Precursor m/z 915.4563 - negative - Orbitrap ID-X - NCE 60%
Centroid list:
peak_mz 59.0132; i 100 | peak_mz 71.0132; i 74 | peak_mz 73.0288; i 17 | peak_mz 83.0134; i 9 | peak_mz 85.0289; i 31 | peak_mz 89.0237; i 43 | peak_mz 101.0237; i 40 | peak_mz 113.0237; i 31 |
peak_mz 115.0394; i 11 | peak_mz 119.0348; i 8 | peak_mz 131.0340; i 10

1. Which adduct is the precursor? [M+HCOO]-
2. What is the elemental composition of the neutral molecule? C44H70O17
3. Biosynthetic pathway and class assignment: Terpenoids; Steroids
4. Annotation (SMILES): C1(O)C(O)C(C)OC(OC2C(OC3CCC4(C)C(=CCC5C4CCC4(C)C5CC5OC6(CCC(C)CO6)C(C)C54O)C3)OC(CO)C(OC3OC(CO)C(O)C3O)C2O)C1O
5. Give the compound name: PolyphyllinH
6. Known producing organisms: Paris polyphylla, Paris mairei
